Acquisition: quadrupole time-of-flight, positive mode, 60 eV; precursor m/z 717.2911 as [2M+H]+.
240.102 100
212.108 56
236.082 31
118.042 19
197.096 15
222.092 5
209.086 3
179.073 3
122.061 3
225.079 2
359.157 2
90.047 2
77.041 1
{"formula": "C21H18N4O2", "precursor_ion": "C42H37N8O4+", "fragments": "240.102 C15H14NO2+; 236.082 C14H10N3O+; 222.092 C15H12NO+; 212.108 C14H14NO+; 118.042 C6H4N3+", "groups": "amide; methoxy; benzene ring", "smiles": "COc1ccccc1NC(=O)c1ccc(Cn2nnc3ccccc32)cc1"}
